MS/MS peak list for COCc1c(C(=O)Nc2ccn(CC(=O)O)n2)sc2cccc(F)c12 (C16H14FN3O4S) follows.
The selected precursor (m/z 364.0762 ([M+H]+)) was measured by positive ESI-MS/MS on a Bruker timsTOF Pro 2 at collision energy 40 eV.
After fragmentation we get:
106.0402 3
122.0365 8
152.0455 19
165.0172 10
180.0399 12
193.0119 7
206.0074 11
208.0213 4
231.0386 5
232.0230 7
257.0188 3
258.0270 5
258.0495 12
259.0331 5
269.0192 2
286.0452 100
288.0406 4
304.0548 9
Ion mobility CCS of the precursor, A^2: 181.3
